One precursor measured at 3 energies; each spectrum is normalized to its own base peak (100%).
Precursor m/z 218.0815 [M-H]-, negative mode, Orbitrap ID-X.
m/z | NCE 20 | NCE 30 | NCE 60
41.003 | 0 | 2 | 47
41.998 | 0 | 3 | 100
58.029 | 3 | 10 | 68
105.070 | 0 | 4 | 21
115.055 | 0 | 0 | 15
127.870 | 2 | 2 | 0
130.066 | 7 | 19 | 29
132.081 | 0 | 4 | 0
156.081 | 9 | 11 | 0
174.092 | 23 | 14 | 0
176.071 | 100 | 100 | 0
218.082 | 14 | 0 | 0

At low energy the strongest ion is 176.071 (C10H10NO2-), but at high energy 41.998 (CNO-) outgrows it.
Fragments	176.071 C10H10NO2-; 174.092 C11H12NO-; 156.081 C11H10N-; 130.066 C9H8N-; 115.055 C9H7-; 105.070 C8H9-; 58.029 C2H4NO-; 41.998 CNO-
Formula	C12H13NO3
Smiles	CC(=O)N1Cc2ccccc2CC1C(=O)O
